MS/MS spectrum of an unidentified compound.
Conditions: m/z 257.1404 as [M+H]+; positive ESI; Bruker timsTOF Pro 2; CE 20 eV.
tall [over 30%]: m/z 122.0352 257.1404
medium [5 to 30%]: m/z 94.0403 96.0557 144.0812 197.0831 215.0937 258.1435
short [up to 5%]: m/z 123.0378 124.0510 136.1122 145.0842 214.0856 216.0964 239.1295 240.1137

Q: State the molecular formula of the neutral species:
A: C14H16N4O
Q: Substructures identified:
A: amide; benzene ring
Q: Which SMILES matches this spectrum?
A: CC(C)c1ccccc1NC(=O)c1nccnc1N
Q: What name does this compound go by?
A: 3-amino-N-[2-(propan-2-yl)phenyl]pyrazine-2-carboxamide
